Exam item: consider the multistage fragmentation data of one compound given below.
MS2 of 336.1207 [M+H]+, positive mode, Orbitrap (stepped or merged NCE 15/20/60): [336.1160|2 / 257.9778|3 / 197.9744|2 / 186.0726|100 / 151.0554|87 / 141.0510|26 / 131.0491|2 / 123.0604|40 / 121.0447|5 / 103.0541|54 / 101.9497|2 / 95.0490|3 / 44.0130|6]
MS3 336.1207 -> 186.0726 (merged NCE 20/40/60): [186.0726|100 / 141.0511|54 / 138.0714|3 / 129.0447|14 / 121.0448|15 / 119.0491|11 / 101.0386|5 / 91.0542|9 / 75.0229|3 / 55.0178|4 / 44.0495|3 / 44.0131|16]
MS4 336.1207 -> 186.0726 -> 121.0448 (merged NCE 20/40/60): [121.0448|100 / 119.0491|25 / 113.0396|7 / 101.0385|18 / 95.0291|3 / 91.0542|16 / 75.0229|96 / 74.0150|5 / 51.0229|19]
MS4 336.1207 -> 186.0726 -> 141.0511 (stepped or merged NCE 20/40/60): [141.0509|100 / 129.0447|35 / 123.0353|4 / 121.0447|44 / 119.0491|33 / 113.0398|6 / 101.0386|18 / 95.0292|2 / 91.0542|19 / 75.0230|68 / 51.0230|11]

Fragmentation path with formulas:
C18H17F3NO2+ -(C9H7FO)-> C9H10F2NO+ -(CH4FNO)-> C8H6F+
C18H17F3NO2+ -(C9H7FO)-> C9H10F2NO+ -(CH3NO)-> C8H7F2+
{"formula": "C18H16F3NO2", "smiles": "CC(C(=O)NC1CCOc2c(F)cccc21)c1c(F)cccc1F"}
